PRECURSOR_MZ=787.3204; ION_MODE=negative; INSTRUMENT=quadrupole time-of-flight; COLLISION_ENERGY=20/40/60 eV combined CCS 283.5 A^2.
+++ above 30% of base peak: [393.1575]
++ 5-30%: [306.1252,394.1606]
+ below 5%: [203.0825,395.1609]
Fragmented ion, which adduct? [2M-H]-. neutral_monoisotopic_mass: 394.1641. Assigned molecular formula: C21H22N4O4. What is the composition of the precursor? C42H43N8O8-. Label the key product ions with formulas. 393.1575 C21H21N4O4-. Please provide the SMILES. c1(C(=O)NCCC)ccc(NC(=O)c2cccc(-c3nnc(COC)o3)c2)cc1. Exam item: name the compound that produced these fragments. 3-[5-(methoxymethyl)-1,3,4-oxadiazol-2-yl]-N-[4-(propylcarbamoyl)phenyl]benzamide.
